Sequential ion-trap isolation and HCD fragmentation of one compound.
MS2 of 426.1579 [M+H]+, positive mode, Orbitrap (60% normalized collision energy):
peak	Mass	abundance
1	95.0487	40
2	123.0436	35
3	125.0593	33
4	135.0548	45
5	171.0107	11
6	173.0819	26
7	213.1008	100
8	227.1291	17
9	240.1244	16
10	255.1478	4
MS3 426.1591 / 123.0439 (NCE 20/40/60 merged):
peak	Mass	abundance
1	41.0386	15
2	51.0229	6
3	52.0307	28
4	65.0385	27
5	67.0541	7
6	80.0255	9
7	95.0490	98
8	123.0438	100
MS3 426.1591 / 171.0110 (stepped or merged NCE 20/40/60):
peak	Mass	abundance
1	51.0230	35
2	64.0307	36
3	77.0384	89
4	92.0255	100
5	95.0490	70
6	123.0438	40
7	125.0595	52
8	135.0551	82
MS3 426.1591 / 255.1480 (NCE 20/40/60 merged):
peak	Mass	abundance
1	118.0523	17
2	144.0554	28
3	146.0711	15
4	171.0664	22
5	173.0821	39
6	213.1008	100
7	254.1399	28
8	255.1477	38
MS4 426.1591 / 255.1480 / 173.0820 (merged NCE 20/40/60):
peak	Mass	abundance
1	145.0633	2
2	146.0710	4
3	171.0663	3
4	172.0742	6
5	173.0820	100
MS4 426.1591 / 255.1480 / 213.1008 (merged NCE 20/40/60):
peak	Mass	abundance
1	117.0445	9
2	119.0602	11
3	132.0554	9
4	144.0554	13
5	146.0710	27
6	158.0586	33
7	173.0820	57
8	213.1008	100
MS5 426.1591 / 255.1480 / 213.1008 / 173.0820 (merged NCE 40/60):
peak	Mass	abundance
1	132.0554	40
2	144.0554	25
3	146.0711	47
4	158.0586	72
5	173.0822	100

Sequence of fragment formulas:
C21H24N5O3S+, minus C14H17N5 gives C7H7O3S+
FORMULA	C21H23N5O3S
SMILES	COc1ccc(S(=O)(=O)N(C)c2nc3ccccc3n3c(CC(C)C)nnc23)cc1
